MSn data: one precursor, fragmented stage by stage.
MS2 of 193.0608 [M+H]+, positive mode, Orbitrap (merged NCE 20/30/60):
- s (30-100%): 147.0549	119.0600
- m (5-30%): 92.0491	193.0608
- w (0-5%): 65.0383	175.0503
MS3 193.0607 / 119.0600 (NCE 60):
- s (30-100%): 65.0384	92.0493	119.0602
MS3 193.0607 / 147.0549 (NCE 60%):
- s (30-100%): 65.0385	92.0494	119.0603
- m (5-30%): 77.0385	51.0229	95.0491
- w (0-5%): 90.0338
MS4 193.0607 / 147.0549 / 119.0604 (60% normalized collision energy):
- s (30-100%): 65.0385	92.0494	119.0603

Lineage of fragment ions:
C9H9N2O3+, minus C2H2O3 gives C7H7N2+
C9H9N2O3+, minus CH2O2 gives C8H7N2O+, minus CO gives C7H7N2+
Question: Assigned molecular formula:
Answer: C9H8N2O3
Question: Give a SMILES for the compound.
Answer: O=C(O)Cn1c(=O)[nH]c2ccccc21
